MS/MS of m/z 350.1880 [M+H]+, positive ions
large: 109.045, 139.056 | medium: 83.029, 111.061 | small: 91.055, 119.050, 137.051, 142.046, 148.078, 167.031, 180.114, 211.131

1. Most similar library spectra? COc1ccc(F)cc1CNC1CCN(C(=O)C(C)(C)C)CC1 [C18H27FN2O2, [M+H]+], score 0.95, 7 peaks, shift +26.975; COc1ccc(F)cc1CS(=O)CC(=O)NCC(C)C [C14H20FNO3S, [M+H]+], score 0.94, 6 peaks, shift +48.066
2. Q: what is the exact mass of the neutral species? 349.1802
3. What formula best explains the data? C18H24FN3O3
4. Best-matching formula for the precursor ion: C18H25FN3O3+
5. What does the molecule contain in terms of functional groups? methoxy; secondary amine; benzene ring; pyrazole; aryl fluoride
6. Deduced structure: c1(OC)ccc(F)cc1CNC1CCOC1c1cnn(CCOC)c1
7. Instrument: Bruker timsTOF Pro 2
8. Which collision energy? 40 eV
9. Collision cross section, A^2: 184.0
